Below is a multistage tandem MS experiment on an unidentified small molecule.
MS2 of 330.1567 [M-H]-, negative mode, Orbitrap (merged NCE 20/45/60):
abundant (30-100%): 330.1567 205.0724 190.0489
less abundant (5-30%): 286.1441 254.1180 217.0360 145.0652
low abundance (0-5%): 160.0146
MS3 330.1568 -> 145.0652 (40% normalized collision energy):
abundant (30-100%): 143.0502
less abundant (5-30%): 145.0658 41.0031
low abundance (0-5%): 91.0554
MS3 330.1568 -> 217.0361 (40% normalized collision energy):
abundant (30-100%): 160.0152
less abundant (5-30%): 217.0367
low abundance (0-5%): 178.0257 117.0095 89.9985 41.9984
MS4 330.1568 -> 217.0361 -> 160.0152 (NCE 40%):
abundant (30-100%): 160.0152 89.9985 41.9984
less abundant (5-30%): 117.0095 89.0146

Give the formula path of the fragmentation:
C16H20N5O3- -(C7H15N)-> C9H5N4O3- -(C2H3NO)-> C7H2N3O2-
Question: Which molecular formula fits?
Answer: C16H21N5O3
Question: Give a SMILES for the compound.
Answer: Cn1c(=O)c2cc(NC(=O)CCC3CCNC3)cnc2n(C)c1=O
Question: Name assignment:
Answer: N-{1,3-dimethyl-2,4-dioxo-1H,2H,3H,4H-pyrido[2,3-d]pyrimidin-6-yl}-3-(pyrrolidin-3-yl)propanamide
